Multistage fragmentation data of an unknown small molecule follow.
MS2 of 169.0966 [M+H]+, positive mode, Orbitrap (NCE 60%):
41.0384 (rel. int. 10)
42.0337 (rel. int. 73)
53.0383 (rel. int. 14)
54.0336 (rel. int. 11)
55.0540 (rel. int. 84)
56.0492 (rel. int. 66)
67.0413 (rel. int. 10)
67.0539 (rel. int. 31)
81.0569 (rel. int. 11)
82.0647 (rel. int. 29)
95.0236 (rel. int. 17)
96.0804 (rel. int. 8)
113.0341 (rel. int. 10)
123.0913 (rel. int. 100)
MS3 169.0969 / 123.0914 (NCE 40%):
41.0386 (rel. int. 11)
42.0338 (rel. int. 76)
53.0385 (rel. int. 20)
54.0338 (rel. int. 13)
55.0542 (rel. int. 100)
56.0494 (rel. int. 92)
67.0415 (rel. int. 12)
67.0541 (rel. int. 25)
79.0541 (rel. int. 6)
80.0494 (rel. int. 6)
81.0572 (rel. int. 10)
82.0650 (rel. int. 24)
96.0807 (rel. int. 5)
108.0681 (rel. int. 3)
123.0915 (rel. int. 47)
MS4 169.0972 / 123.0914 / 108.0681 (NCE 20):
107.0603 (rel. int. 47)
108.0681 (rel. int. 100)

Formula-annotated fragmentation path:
C8H13N2O2+, minus CH2O2 gives C7H11N2+, minus CH3 gives C6H8N2+
Q: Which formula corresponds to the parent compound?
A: C8H12N2O2
Q: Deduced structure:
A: Cc1nn(CC(=O)O)c(C)c1C
